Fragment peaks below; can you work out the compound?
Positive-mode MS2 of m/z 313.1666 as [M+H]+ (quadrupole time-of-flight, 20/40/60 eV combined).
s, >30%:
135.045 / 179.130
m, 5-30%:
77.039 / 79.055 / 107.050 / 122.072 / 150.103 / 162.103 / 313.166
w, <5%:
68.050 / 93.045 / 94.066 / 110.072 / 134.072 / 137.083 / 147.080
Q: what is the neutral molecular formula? C17H20N4O2. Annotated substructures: amide, phenol, benzene ring. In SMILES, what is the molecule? Cc1cc(O)ccc1C(=O)NCc1nnc(C2CC2)n1C1CC1.
